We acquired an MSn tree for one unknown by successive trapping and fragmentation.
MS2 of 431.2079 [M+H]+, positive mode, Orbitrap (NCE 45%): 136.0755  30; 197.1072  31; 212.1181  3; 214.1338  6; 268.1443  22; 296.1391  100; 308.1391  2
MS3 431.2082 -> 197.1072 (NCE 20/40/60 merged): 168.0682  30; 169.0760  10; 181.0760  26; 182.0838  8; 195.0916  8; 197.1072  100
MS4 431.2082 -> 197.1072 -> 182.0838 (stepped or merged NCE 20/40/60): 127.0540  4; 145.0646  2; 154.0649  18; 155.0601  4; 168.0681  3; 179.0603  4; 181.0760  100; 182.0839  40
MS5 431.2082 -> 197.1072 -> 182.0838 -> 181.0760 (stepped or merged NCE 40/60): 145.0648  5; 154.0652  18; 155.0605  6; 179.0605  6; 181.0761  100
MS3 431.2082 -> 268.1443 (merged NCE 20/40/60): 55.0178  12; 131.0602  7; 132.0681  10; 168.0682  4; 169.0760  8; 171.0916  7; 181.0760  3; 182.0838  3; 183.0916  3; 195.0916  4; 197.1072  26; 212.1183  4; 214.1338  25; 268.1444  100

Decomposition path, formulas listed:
C25H27N4O3+ -(C12H14N2O3)-> C13H13N2+ -(CH3)-> C12H10N2+ -(H)-> C12H9N2+
C25H27N4O3+ -(C9H9NO2)-> C16H18N3O+
1. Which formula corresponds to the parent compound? C25H26N4O3
2. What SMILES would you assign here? COc1cccc(N2CC(C(=O)N3CCC(c4ccc5cccnc5n4)CC3)CC2=O)c1
